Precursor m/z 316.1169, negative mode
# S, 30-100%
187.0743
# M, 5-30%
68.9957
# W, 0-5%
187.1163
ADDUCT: [M-H]-
NEUTRAL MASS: 317.1239
FORMULA: C15H18F3NO3
GROUPS: carboxylic acid; amide; benzene ring; trifluoromethyl
NAME: 3-{N-methyl-1-[4-(1,1,1-trifluoro-2-methylpropan-2-yl)phenyl]formamido}propanoic acid
SMILES: CN(CCC(=O)O)C(=O)c1ccc(C(C)(C)C(F)(F)F)cc1
INSTRUMENT: Bruker timsTOF Pro 2
COLLISION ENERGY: 60 eV
CCS: 179.1
